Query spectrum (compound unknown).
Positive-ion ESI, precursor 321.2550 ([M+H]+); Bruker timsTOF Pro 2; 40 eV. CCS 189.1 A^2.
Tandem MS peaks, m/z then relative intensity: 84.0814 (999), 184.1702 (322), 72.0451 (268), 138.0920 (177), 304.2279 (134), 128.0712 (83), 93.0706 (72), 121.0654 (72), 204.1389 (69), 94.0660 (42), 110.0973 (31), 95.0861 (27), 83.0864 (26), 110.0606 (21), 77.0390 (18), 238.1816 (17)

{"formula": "C19H32N2O2", "smiles": "C1CC2CC1C(N)C2C(=O)N1CCC(OCC2CCCC2)CC1"}
